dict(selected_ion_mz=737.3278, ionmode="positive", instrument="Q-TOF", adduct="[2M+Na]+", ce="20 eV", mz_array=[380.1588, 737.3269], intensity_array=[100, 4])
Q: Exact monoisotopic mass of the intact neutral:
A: 357.1689
Q: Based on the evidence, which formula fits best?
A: C19H23N3O4
